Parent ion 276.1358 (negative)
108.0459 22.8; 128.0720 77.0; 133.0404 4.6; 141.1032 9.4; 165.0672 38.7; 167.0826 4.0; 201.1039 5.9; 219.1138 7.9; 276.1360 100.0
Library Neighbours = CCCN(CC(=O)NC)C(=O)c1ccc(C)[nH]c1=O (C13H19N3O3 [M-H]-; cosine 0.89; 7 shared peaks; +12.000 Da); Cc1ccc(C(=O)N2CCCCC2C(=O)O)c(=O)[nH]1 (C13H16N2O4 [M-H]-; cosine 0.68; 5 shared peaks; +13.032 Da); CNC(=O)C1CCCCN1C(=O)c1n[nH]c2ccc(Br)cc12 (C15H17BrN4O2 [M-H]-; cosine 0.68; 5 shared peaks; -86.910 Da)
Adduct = [M-H]-
Neutral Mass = 277.1426
Candidate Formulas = C14H19N3O3 (+1.6 ppm), C12H21F2N3S (+2.4 ppm), C12H24NO4P (-4.4 ppm), C8H20N7O2P (+5.3 ppm), C14H22ClF2N (+7.9 ppm); 11 CHNOPSFCl formulas within 10 ppm
Formula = C14H19N3O3
Smiles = CNC(=O)C1CCCCN1C(=O)c1ccc(C)[nH]c1=O
Instrument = Bruker timsTOF Pro 2
Collision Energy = 20/40/60 eV combined
Ccs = 166.2
